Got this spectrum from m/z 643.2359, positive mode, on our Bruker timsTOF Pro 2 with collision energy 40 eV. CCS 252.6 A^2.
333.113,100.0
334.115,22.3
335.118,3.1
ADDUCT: [2M+Na]+
FORMULA: C17H15FN4O
